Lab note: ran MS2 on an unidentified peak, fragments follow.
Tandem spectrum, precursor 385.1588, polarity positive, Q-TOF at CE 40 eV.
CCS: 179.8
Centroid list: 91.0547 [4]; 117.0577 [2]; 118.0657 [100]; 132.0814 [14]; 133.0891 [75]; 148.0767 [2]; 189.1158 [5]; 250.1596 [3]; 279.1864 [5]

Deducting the [M+H]+ adduct from the precursor gives 385.1588 - 1.0073 = 384.1515 Da.
Elemental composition C21H24N2O3S (+2.0 ppm, RDBE 11), picked from 112 formulas within 10 ppm.
Formulas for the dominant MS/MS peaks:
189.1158 C12H15NO+, loss of C9H10NO2S
133.0891 C9H11N+, loss of C12H14NO3S
132.0814 C9H10N+, loss of C12H15NO3S
118.0657 C8H8N+, loss of C13H17NO3S
91.0547 C7H7+, loss of C14H18N2O3S; benzyl/tropylium
Parts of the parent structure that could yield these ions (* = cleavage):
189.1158 *c1ccc2c(c1)CCN(C(C)=O)CC2
133.0891 *N1c2ccccc2CC1C
132.0814 *N1c2ccccc2CC1C
118.0657 *C1Cc2ccccc2N1*
Our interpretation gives 1-{7-[(2-methyl-2,3-dihydro-1H-indol-1-yl)sulfonyl]-2,3,4,5-tetrahydro-1H-3-benzazepin-3-yl}ethan-1-one (C21H24N2O3S): CC(=O)N1CCc2ccc(S(=O)(=O)N3c4ccccc4CC3C)cc2CC1
